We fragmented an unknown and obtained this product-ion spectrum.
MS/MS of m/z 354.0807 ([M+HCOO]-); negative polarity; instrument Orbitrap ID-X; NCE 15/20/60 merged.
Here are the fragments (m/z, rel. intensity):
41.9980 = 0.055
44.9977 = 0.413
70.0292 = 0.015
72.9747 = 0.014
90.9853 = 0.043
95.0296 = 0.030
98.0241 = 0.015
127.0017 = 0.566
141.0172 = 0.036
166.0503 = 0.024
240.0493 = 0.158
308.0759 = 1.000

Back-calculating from [M+HCOO]-, 354.0807 - 44.9982 yields a neutral mass of 309.0825 Da.
Taking C15H16FNO3S from the 24 candidates at 5 ppm (-3.2 ppm error, RDBE 8).
Fragments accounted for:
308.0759 C15H15FNO3S-, loss of formic acid from the adduct (CH2O2)
141.0172 C7H6FS-, loss of C9H11NO5
127.0017 C6H4FS-, loss of C10H13NO5
95.0296 C6H4F-, loss of C10H13NO5S
41.9980 CNO-, loss of C15H17FO4S; cyanate
Formula C15H16FNO3S - structure CC(O)(CNC(=O)CSc1ccc(F)cc1)c1ccco1.
